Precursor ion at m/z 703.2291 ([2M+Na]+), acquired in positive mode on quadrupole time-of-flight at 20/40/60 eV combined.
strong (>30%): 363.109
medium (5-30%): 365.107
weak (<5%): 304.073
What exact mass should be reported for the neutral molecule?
340.1190
Neutral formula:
C16H21ClN2O4
What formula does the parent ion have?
C32H42Cl2N4NaO8+
